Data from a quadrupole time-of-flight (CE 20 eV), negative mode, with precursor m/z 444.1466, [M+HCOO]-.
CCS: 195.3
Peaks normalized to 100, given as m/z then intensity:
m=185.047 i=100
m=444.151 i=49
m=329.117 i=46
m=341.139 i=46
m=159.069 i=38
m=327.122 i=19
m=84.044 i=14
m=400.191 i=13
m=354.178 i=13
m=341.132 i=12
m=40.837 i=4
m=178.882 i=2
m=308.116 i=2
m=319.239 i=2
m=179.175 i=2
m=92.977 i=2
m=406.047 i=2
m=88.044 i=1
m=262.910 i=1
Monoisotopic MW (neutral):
399.1507
Neutral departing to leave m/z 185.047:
C12H15F2NO3
Assigned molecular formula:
C20H19F2N5O2
Hydrogen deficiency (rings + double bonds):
13
Which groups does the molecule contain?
secondary amine, benzene ring, pyrimidine
Structure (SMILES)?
CC(NCc1nnc2n(C)c(=O)c3ccccc3n12)c1cccc(OC(F)F)c1
Assigned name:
1-[({1-[3-(difluoromethoxy)phenyl]ethyl}amino)methyl]-4-methyl-4H,5H-[1,2,4]triazolo[4,3-a]quinazolin-5-one
